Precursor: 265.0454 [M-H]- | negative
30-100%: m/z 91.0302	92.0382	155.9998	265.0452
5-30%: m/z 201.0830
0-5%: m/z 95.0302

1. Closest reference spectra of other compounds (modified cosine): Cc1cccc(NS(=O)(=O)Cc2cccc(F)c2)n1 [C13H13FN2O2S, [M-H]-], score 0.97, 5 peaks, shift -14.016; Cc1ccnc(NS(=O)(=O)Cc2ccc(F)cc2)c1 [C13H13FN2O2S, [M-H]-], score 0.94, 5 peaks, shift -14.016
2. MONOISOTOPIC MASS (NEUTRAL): 266.0525
3. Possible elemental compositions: C12H11FN2O2S (+0.6 ppm), C7H14N4O3S2 (+7.3 ppm), C12H6N6O2 (-9.6 ppm); 37 CHNOPSFCl formulas within 10 ppm
4. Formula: C12H11FN2O2S
5. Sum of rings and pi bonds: 8
6. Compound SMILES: S(=O)(=O)(Cc1ccc(F)cc1)Nc1cccnc1
7. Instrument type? Bruker timsTOF Pro 2
8. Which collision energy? stepped 20/40/60 eV
9. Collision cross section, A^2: 153.6
